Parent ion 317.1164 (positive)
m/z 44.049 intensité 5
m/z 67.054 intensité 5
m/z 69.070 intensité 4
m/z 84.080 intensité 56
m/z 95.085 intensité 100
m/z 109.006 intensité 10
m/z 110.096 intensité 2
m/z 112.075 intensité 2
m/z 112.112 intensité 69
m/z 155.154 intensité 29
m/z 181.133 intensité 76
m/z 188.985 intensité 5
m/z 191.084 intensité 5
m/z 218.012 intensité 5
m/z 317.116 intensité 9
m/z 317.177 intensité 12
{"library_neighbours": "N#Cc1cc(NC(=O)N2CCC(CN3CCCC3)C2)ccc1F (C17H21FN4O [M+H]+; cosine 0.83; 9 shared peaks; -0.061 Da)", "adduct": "[M+H]+", "candidate_formulas": "C16H17ClN4O (+0.1 ppm), C13H20N2O5S (-0.5 ppm), C12H18FN4O3P (-2.9 ppm); 29 CHNOPSFCl formulas within 5 ppm", "formula": "C13H20N2O5S", "fragments": "218.012 C7H8NO5S+, 112.112 C7H14N+, 95.085 C7H11+, 84.080 C5H10N+, 67.054 C5H7+", "instrument": "Orbitrap ID-X", "collision_energy": "NCE 30"}
